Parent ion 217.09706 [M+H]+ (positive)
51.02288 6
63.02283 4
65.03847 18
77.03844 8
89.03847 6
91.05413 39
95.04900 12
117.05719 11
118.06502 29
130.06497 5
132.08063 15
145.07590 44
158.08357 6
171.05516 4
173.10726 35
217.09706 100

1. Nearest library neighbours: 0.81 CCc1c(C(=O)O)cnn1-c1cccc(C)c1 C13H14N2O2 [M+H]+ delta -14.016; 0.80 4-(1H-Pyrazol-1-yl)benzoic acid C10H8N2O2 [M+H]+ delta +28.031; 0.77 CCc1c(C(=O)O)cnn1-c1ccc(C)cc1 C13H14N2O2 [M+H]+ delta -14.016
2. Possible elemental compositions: C12H12N2O2 (-0.4 ppm), C9H16ClF3 (+2.4 ppm), C7H13ClN6 (+3.5 ppm), C7H15F3N2S (-4.7 ppm)
3. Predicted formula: C12H12N2O2
4. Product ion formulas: 173.10726 C11H13N2+; 145.07590 C9H9N2+; 77.03844 C6H5+
5. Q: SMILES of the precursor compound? CCc1c(C(=O)O)cnn1-c1ccccc1
6. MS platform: Orbitrap ID-X, MSn scans merged into one pseudo-MS2
7. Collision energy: stepped or merged NCE 20/40/45/60
